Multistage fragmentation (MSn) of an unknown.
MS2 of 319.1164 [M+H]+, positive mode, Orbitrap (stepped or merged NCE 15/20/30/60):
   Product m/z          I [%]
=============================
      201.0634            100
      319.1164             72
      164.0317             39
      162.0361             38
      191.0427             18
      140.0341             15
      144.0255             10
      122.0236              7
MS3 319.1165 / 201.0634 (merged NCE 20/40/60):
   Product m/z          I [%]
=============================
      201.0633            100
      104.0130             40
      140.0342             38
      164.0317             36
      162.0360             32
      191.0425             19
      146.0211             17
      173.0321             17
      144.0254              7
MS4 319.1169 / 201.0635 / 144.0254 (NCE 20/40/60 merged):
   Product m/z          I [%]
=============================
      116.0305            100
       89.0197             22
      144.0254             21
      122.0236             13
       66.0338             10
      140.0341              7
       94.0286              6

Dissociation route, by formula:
C16H14F3N4+, minus C7H6N2 gives C9H8F3N2+, minus F2H5N gives C9H3FN+
Formula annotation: C16H13F3N4. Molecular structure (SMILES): FC(F)(F)c1cccc(N2CC(n3cnc4ccccc43)C2)n1.
